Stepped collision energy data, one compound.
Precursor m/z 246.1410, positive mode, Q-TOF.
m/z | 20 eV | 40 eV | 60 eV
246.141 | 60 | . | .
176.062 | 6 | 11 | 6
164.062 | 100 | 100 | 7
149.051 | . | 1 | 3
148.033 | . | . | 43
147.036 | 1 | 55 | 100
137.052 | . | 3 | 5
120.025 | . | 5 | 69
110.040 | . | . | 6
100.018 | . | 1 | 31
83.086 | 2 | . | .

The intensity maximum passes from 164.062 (C8H7FN3+) at low energy to 147.036 (C8H4FN2+) at high energy.
Q: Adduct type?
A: [M+H]+
Q: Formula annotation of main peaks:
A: 176.062 C9H7FN3+; 164.062 C8H7FN3+; 147.036 C8H4FN2+
Q: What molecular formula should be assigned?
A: C14H16FN3
Q: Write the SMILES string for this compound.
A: C1CC1C(CC)Nc1ncnc2ccc(F)cc12
